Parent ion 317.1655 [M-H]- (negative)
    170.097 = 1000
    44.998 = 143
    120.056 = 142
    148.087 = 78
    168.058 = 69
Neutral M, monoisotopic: 318.1732. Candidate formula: C21H22N2O. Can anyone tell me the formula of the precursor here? C21H21N2O-. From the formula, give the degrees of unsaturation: 12. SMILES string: CCc1nc2ccccc2c(C(=O)Nc2c(C)cccc2C)c1C. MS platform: Orbitrap ID-X. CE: NCE 60%.
